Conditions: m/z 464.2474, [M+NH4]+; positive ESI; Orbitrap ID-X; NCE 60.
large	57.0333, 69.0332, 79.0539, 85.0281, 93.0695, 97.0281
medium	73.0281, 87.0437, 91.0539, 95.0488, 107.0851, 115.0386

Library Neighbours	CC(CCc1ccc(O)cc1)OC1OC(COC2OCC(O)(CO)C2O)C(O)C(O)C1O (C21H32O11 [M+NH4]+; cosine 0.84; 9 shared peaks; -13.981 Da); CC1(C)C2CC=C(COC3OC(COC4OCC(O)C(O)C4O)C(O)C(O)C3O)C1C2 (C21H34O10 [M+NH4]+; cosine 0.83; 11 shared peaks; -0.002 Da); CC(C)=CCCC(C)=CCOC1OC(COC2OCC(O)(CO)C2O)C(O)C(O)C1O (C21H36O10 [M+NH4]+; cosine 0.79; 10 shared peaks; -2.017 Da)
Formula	C21H34O10
Rdbe	5
Class	Terpene glycosides
Smiles	C1=C(COC2OC(COC3OCC(O)(CO)C3O)C(O)C(O)C2O)C2CC(C1)C2(C)C
